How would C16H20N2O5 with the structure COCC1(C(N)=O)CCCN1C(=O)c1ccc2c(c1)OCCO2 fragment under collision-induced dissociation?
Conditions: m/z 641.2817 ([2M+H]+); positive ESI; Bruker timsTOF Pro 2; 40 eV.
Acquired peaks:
>30%: 163.041; 276.122; 277.120; 304.121
CCS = 248.1
